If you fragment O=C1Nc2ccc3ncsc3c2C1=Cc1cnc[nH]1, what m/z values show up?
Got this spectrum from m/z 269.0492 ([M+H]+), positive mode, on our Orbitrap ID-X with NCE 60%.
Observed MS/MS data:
strong (>30%): 187.0326 197.0169 208.0745 214.0436 215.0277 224.0280 241.0547 242.0386
medium (5-30%): 173.0170 235.0618 251.0388 269.0496
